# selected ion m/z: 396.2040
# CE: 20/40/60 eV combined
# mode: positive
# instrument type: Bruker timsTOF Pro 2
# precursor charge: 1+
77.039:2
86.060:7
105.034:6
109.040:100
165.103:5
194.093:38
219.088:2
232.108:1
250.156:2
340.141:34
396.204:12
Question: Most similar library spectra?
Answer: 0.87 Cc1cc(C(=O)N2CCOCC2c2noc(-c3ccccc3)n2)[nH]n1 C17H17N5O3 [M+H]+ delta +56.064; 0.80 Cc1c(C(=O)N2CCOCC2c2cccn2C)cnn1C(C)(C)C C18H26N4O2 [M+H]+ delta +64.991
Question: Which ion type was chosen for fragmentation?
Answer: [M+H]+
Question: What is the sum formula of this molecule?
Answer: C21H25N5O3
Question: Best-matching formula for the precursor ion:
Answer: C21H26N5O3+
Question: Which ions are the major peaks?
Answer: 340.141 C17H18N5O3+, 194.093 C9H12N3O2+, 165.103 C9H13N2O+, 109.040 C5H5N2O+, 86.060 C4H8NO+
Question: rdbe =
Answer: 12
Question: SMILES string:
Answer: Cc1cc(C(=O)N2CCOCC2c2noc(-c3ccccc3)n2)nn1C(C)(C)C
Question: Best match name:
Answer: 4-(1-tert-butyl-5-methyl-1H-pyrazole-3-carbonyl)-3-(5-phenyl-1,2,4-oxadiazol-3-yl)morpholine
